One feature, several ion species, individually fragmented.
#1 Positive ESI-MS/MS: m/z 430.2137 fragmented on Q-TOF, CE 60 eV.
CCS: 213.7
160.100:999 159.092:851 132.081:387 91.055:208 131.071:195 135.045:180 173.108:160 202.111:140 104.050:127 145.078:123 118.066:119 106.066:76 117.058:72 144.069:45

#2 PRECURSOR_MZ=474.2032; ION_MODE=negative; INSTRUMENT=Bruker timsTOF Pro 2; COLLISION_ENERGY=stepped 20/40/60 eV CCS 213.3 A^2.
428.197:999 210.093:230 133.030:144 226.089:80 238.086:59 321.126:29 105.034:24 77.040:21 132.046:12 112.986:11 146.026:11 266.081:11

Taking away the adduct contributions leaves 429.2064 from 430.2137 as [M+H]+, 429.2050 from 474.2032 as [M+HCOO]-.
{"formula": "C26H27N3O3", "fragments": "from the [M+HCOO]- precursor, 428.197 C26H26N3O3-; 238.086 C15H12NO2-; 226.089 C14H12NO2-; 210.093 C14H12NO-; 133.030 C8H5O2-", "smiles": "O=C(NCc1ccccc1)c1ccccc1OCC(=O)N1CCN(c2ccccc2)CC1"}
